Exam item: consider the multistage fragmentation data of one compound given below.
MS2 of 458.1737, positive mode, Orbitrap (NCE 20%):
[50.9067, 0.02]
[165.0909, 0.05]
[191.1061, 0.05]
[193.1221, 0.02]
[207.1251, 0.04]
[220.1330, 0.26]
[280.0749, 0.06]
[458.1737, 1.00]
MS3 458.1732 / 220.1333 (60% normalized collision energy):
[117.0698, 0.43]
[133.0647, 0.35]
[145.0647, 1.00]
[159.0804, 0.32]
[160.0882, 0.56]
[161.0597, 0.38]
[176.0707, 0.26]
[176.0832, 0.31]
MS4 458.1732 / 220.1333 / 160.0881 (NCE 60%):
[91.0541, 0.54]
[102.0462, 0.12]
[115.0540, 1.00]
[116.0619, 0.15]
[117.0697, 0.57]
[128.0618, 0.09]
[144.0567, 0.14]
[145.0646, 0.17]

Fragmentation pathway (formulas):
C23H28N3O5S+, minus C10H10N2O3S gives C13H18NO2+, minus C2H6NO gives C11H12O+
1. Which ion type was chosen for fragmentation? [M+H]+
2. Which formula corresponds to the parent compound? C23H27N3O5S
3. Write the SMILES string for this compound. s1c(C(=O)OCC)c(C)c2c(=O)[nH]c(CN3CCc4cc(OC)c(OC)cc4C3C)nc12
